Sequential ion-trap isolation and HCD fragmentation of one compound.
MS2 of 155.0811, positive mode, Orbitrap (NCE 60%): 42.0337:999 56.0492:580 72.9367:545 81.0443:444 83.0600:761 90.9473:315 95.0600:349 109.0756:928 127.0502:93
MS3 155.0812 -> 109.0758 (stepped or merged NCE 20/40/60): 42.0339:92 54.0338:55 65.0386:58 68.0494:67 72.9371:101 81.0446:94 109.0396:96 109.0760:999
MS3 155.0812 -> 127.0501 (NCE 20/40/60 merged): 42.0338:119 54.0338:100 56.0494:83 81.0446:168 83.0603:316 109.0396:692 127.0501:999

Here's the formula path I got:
C7H11N2O2+ -(CH2O2)-> C6H9N2+
C7H11N2O2+ -(C2H4)-> C5H7N2O2+
What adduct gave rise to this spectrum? [M+H]+. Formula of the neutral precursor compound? C7H10N2O2. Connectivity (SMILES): CC(C)n1ccnc1C(=O)O.
